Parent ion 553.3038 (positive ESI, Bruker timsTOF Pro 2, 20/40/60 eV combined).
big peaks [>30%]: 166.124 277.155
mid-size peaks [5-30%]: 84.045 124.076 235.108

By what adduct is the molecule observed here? [2M+H]+
Deduce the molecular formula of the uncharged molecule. C15H20N2O3
Exercise: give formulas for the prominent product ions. 277.155 C15H21N2O3+; 235.108 C12H15N2O3+; 166.124 C10H16NO+; 124.076 C7H10NO+; 84.045 C4H6NO+
Rings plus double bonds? 7
Can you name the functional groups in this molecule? amide; lactam; benzene ring
Write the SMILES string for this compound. c1(OC(C)C)ccc(NC(=O)C2CCC(=O)N2)cc1C
